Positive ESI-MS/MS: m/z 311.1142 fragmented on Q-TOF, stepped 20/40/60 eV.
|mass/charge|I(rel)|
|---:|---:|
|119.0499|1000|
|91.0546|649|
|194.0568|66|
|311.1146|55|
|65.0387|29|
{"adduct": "[M+H]+", "neutral_mass": "310.1066", "candidate_formulas": "C16H14N4O3 (+1.1 ppm), C9H11FN10O2 (+6.0 ppm), C9H19N4O6P (+8.7 ppm), C11H20F2N4S2 (-9.1 ppm), C12H10N10O (+9.7 ppm); 46 CHNOPSFCl formulas within 10 ppm", "formula": "C16H14N4O3", "smiles": "Cc1ccccc1C(=O)N1CC(n2cc(C#N)c(=O)[nH]c2=O)C1", "name": "1-[1-(2-methylbenzoyl)azetidin-3-yl]-2,4-dioxo-1,2,3,4-tetrahydropyrimidine-5-carbonitrile"}
